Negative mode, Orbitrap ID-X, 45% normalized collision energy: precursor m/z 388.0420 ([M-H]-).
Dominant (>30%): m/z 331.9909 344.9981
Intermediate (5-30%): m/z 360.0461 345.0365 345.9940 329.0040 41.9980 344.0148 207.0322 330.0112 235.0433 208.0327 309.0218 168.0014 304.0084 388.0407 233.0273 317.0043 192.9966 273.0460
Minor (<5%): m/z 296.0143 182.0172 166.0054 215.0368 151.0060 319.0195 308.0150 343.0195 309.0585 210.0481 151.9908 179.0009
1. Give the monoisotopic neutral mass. 389.0498
2. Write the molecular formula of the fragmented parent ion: C19H13Cl2FN3O-
3. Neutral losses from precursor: CO (carbon monoxide) to 360.0461, CHNO (isocyanic acid) to 345.0365
4. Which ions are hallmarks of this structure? 41.9980 = cyanate
5. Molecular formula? C19H14Cl2FN3O
6. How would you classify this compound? Alkaloids and derivatives / Harmala alkaloids
7. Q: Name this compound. Cipargamin
8. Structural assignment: CC1Cc2c([nH]c3cc(Cl)c(F)cc23)C2(N1)C(=O)Nc1ccc(Cl)cc12
